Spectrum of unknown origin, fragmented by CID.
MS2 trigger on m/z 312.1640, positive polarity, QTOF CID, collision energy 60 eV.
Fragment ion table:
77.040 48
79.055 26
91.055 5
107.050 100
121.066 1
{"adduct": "[M+H]+", "formula": "C16H25NO3S", "smiles": "CCN(Cc1ccccc1OC(C)C)C1CCS(=O)(=O)C1", "name": "3-[ethyl({[2-(propan-2-yloxy)phenyl]methyl})amino]-1lambda6-thiolane-1,1-dione"}
